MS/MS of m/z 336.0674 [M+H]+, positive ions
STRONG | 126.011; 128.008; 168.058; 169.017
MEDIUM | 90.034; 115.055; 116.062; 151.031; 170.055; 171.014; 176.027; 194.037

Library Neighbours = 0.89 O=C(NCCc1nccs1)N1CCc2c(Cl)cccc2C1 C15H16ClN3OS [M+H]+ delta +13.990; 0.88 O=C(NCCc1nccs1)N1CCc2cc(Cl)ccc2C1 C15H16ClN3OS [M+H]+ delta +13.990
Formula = C16H15Cl2N3O
Smiles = O=C(NCc1ccc(Cl)cn1)N1CCc2c(Cl)cccc2C1
Instrument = Bruker timsTOF Pro 2
Collision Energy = 20/40/60 eV combined
Ccs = 179.3
